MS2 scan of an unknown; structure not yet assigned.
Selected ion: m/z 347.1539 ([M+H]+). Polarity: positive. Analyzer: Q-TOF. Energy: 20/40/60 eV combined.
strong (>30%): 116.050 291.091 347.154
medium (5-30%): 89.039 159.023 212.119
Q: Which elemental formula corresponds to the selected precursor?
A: C17H23N4O2S+
Q: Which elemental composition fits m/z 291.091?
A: C13H15N4O2S+
Q: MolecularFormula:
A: C17H22N4O2S
Q: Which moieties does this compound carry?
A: nitrile; sulfonamide; benzene ring; pyrazole
Q: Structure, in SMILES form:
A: Cc1nn(Cc2cccc(C#N)c2)c(C)c1S(=O)(=O)NC(C)(C)C
